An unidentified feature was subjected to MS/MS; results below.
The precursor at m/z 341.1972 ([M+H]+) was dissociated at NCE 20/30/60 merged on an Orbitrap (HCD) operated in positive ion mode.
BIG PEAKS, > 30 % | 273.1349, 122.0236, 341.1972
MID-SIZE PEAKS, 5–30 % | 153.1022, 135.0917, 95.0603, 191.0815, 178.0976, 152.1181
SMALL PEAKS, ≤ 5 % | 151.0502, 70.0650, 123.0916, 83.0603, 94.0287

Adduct [M+H]+ -> M = 341.1972 - 1.0073 = 340.1899 Da
Entry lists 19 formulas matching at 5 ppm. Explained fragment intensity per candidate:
C19H24N4O2 0.0 ppm, 100%
C10H26FN8O2P -0.3 ppm, 61%
C16H25FN4O3 -3.4 ppm, 62%
C17H29N2O3P -4.9 ppm, 57%
Scoring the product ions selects C19H24N4O2 (mass error 0.0 ppm, RDBE 10).
The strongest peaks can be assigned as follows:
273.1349 C14H17N4O2+, loss of C5H8
191.0815 C10H11N2O2+, loss of C9H14N2
178.0976 C9H12N3O+, loss of C10H13NO
152.1181 C8H14N3+, loss of C11H11NO2
151.0502 C7H7N2O2+, loss of C12H18N2
135.0917 C8H11N2+, loss of C11H14N2O2
122.0236 C6H4NO2+, loss of C13H21N3
95.0603 C5H7N2+, loss of C14H18N2O2
70.0650 C4H8N+, loss of C15H17N3O2
Q: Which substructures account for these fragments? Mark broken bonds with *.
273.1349 *Oc1ccc(C(=O)N2CC(Cn3cc(C)cn3)C2)cn1
191.0815 *CC1CN(C(=O)c2ccc(O*)nc2)C1
178.0976 *C(=O)N1CC(Cn2cc(C)cn2)C1
152.1181 *N1CC(Cn2cc(C)cn2)C1
These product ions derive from c1cc(C(=O)N2CC(Cn3cc(C)cn3)C2)cnc1OC1CCCC1, molecular formula C19H24N4O2.
